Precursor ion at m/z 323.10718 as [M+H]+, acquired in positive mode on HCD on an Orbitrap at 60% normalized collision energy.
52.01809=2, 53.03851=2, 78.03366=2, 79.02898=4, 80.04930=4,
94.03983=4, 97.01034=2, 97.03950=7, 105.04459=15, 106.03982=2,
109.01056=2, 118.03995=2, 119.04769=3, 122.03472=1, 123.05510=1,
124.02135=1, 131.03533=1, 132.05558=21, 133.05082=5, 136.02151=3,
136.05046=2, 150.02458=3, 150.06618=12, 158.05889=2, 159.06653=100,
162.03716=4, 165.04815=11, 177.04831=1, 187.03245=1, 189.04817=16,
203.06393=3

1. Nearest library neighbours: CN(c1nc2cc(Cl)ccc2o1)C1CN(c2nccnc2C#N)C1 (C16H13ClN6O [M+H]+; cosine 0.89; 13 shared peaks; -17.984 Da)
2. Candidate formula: C16H14N6S
3. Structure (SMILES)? N#Cc1nccnc1N1CC(N(C)c2nc3ccccc3s2)C1
